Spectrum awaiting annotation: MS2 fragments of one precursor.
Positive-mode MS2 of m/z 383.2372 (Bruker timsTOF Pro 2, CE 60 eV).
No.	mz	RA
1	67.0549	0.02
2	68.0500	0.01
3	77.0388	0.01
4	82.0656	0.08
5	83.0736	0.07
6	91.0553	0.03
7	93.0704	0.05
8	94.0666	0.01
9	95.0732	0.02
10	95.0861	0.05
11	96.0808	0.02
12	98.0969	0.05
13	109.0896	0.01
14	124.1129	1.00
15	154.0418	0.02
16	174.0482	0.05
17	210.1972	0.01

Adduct [M+H]+ -> M = 383.2372 - 1.0073 = 382.2299 Da
Taking C18H28F2N6O from the 45 candidates at 10 ppm (+1.7 ppm error, RDBE 7).
Major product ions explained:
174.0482 C6H6F2N3O+, loss of C12H23N3
124.1129 C8H14N+, loss of C10H15F2N5O
98.0969 C6H12N+, loss of C12H17F2N5O
95.0861 C7H11+, loss of C11H18F2N6O
93.0704 C7H9+, loss of C11H20F2N6O
83.0736 C5H9N+, loss of C13H20F2N5O
82.0656 C5H8N+, loss of C13H21F2N5O
Fragment-to-structure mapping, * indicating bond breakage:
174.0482 *C(=O)Nc1ccn(CC(F)F)n1
124.1129 *C1CC2CCC(C1)N2C
83.0736 *C1CCC(*)N1C
82.0656 *C1CCC(*)N1C
The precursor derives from N-[1-(2,2-difluoroethyl)-1H-pyrazol-3-yl]-4-{8-methyl-8-azabicyclo[3.2.1]octan-3-yl}piperazine-1-carboxamide (C18H28F2N6O), SMILES C12CCC(CC(N3CCN(C(=O)Nc4ccn(CC(F)F)n4)CC3)C1)N2C.
